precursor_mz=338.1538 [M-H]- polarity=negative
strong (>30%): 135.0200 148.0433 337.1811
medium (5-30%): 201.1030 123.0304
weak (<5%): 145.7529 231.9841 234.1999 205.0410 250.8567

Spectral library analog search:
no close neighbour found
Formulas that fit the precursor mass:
C9H19F6N7 (+1.4 ppm), C16H25N3O3S (-1.7 ppm), C18H26ClNO3 (+2.8 ppm), C16H28ClF2NS (+3.5 ppm), C9H19F2N9O3 (+9.4 ppm); 43 CHNOPSFCl formulas within 10 ppm
Suggest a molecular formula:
C16H25N3O3S
Key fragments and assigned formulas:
148.0433 C5H10NO2S-
Q: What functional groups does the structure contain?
amide, aniline nitrogen, sulfonamide, benzene ring
Which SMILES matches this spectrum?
CN(C)c1ccc(C(=O)NCCS(=O)(=O)NCC2CCC2)cc1
Which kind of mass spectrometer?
Bruker timsTOF Pro 2
Energy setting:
40 eV
Collision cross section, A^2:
205.0
